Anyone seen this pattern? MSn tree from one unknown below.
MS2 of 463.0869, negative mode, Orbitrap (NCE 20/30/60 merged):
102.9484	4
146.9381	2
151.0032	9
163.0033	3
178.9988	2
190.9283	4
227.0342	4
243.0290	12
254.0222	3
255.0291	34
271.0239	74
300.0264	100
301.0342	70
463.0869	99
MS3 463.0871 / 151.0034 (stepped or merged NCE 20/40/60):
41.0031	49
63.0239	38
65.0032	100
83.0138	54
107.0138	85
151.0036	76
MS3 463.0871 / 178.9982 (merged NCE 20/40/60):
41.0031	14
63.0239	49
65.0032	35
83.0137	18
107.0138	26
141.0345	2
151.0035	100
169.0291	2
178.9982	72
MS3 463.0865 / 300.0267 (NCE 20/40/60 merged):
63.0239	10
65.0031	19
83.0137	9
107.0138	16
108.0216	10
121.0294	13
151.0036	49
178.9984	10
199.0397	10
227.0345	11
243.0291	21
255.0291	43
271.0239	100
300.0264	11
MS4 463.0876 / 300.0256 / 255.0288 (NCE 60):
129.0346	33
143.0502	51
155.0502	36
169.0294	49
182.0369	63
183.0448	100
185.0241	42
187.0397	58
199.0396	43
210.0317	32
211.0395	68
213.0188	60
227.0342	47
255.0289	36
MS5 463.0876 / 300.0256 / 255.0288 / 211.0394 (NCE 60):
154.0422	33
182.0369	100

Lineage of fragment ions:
C21H19O12-, minus C6H11O5 gives C15H8O7-, minus CHO2 gives C14H7O5-, minus CO2 gives C13H7O3-
adduct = [M-H]-
formula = C21H20O12
class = Flavonoids / Flavonoid glycosides
smiles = O=c1c(OC2OC(CO)C(O)C(O)C2O)c(-c2ccc(O)c(O)c2)oc2cc(O)cc(O)c12
reported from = Hypericum perforatum, Malus pumila, Malus domestica, Crataegus monogyna and 1006 more
